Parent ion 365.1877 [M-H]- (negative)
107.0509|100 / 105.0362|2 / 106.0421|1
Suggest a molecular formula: C22H26N2O3
Functional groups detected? amide; benzene ring; pyrrolidine
Report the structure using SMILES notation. Cc1ccc(OCCCC(=O)Nc2ccc(C(=O)N3CCCC3)cc2)cc1
Which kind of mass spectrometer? Bruker timsTOF Pro 2
Collision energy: 40 eV
Collision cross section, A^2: 204.6
